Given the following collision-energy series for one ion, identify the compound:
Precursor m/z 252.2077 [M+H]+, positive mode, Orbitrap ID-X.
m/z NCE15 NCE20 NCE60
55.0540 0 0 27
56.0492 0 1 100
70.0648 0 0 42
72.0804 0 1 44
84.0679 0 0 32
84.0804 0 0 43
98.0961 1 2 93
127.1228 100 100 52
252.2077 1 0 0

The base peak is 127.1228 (C7H15N2+) when the collision energy is low and 56.0492 (C3H6N+) when it is high.
{"formula": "C14H25N3O", "smiles": "O=C(NC1CCCCC1)N1CCN(C2CC2)CC1"}
